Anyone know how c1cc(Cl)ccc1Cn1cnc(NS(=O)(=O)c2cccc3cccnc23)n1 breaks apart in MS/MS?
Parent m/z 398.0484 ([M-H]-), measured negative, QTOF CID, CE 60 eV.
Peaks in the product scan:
strong (>30%): 128.0522 144.0453
medium (5-30%): 244.0160 208.0632 82.0306 144.0505 209.0744 244.0225 192.0073 272.0258
weak (<5%): 272.0226
Collision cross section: 191.4
